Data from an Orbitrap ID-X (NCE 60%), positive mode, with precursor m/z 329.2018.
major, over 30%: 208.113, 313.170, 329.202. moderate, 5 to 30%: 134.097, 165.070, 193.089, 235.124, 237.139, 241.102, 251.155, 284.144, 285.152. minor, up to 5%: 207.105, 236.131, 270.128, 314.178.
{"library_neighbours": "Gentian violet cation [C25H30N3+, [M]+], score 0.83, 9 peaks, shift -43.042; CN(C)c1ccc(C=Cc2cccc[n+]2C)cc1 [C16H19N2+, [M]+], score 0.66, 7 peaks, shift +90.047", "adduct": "[M]+", "formula": "C23H25N2+", "fragments": "313.170 C22H21N2+, 285.152 C21H19N+, 284.144 C21H18N+, 251.155 C17H19N2+, 241.102 C19H13+, 208.113 C15H14N+, 193.089 C14H11N+, 165.070 C13H9+", "neutral_losses": "C2H7N (dimethylamine or ethylamine) to 284.144, C6H6 (benzene) to 251.155", "name": "Malachite green cation", "smiles": "CN(C)c1ccc(C(=C2C=CC(=[N+](C)C)C=C2)c2ccccc2)cc1"}
